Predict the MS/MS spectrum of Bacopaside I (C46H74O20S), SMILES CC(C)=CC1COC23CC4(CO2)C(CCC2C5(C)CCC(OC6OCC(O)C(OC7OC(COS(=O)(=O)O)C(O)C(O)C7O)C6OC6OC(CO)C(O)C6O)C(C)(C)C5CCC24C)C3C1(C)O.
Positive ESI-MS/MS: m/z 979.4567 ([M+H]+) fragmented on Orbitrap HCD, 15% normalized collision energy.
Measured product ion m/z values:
m/z (Th);Int. (%);annotation
265.0917;5;
295.1022;4;
437.3412;5;C30H45O2+
455.3517;27;C30H47O3+
473.3620;100;C30H49O4+
